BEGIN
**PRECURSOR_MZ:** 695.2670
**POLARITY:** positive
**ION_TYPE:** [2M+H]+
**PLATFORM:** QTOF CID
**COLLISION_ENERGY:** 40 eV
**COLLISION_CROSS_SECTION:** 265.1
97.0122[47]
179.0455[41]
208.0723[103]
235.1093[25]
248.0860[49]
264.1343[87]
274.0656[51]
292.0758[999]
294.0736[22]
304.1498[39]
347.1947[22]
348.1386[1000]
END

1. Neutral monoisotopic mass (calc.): 347.1304
2. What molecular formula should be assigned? C17H21N3O3S
3. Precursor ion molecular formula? C34H43N6O6S2+
4. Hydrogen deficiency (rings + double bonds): 9
5. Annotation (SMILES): CC(C)(C)n1cc(C2C(C(=O)O)CC(=O)N2Cc2ccsc2)cn1
